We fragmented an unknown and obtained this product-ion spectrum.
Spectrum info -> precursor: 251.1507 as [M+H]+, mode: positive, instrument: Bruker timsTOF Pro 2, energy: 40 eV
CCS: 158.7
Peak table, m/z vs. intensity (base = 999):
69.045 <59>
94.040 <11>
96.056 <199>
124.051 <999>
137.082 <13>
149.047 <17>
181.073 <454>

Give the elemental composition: C12H18N4O2
Q: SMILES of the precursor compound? CC(C)CCn1cnc2c1c(=O)n(C)c(=O)n2C
Assigned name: Theophylline, 7-isopentyl-
